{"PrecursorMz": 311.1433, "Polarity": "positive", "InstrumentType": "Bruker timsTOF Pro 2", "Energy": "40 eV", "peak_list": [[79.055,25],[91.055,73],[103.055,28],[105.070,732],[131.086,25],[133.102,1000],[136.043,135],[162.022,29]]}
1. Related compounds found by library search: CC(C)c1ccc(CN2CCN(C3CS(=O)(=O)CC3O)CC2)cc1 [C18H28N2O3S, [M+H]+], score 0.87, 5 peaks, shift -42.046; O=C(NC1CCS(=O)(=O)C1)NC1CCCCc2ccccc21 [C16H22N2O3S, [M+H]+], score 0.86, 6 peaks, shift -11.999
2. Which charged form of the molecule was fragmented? [M+H]+
3. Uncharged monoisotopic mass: 310.1351
4. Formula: C15H22N2O3S
5. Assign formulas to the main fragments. 136.043 C4H10NO2S+, 133.102 C10H13+, 105.070 C8H9+, 91.055 C7H7+
6. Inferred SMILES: CCc1ccc(C(C)NC(=O)N2CCS(=O)(=O)CC2)cc1
